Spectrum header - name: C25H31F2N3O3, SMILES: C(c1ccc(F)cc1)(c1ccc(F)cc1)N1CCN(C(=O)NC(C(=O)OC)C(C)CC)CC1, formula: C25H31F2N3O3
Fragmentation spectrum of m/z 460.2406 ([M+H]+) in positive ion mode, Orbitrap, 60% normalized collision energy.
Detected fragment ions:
strong (>30%): 183.0606 [C13H8F+] 203.0668 [C13H9F2+]
medium (5-30%): 201.0512 [C13H7F2+]
weak (<5%): 202.0583 [C13H8F2+]
